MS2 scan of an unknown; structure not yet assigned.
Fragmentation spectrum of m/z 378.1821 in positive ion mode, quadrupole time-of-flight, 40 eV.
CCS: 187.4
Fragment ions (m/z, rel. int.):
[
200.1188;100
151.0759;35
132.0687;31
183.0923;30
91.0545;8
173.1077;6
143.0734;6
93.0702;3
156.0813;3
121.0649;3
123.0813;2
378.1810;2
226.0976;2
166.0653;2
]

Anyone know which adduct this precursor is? [M+H]+
Neutral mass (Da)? 377.1739
From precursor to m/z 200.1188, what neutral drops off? C10H10O3
Do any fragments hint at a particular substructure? 91.0545 = benzyl/tropylium
Elemental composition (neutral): C22H23N3O3
Canonical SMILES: COc1cccc(OC)c1CC(=O)Nc1c2c(nn1-c1ccccc1)CCC2
Can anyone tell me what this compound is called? 2-(2,6-dimethoxyphenyl)-N-{2-phenyl-2H,4H,5H,6H-cyclopenta[c]pyrazol-3-yl}acetamide
